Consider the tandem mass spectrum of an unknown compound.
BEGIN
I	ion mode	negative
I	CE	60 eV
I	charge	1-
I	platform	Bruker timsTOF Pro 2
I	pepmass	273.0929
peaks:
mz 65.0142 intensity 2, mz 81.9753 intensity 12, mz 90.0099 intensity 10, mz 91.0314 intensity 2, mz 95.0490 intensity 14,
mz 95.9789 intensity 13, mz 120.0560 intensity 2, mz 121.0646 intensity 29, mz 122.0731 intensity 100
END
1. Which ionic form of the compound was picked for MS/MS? [M-H]-
2. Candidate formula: C12H14N6S
3. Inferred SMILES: Cc1nc(C2CCN(c3snc(C)c3C#N)C2)n[nH]1
